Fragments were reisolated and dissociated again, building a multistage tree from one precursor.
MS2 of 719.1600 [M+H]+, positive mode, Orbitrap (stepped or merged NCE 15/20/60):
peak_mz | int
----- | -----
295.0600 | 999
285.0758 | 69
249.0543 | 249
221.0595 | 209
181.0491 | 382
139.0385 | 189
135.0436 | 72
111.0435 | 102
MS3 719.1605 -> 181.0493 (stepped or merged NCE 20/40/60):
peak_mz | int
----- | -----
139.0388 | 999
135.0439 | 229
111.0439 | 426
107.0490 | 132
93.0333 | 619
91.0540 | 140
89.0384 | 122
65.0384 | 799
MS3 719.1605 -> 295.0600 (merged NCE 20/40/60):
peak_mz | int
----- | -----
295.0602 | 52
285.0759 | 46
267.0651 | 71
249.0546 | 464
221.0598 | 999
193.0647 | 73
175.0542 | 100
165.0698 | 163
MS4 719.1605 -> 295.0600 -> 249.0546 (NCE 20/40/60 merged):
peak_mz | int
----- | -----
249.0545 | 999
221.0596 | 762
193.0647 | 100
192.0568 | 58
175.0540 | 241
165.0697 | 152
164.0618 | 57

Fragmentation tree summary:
C36H31O16+ -(C27H22O12)-> C9H9O4+
C36H31O16+ -(C19H20O11)-> C17H11O5+ -(CH2O2)-> C16H9O3+
{"formula": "C36H30O16", "smiles": "O=C(OC(Cc1ccc(O)c(O)c1)C(=O)O)C1=Cc2cc(O)c(O)cc2C(c2ccc(O)c(O)c2)C1C(=O)OC(Cc1ccc(O)c(O)c1)C(=O)O", "name": "Rabdosiin", "main_family": "Boraginaceae"}
